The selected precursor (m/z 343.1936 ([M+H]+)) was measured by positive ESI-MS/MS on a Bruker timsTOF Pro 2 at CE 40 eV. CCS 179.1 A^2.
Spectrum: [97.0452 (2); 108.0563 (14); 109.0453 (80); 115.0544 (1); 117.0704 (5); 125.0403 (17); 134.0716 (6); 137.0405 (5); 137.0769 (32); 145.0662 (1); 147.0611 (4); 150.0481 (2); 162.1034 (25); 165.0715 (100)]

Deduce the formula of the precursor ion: C19H24FN4O+
Annotated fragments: 165.0715 C10H10FO+; 137.0769 C9H10F+; 134.0716 C7H8N3+; 125.0403 C7H6FO+; 109.0453 C7H6F+
Can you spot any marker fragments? 109.0453 = fluorobenzyl
Write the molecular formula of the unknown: C19H23FN4O
Unsaturation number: 10
Compound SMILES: Fc1ccc2c(c1)C(NC1CCN(c3ncccn3)CC1)CCCO2
